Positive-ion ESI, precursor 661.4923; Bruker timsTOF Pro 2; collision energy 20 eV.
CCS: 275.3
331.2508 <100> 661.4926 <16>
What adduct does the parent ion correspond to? [2M+H]+. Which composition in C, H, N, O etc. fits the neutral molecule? C19H30N4O.
